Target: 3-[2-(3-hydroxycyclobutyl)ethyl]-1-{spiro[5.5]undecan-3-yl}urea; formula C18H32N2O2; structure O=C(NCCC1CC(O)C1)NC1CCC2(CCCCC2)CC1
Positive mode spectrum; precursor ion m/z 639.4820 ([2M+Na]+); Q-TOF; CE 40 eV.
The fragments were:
116.107;2.7 <C6H14NO+>,130.065;48.1,198.092;3.8,331.236;100.0 <C18H32N2NaO2+>
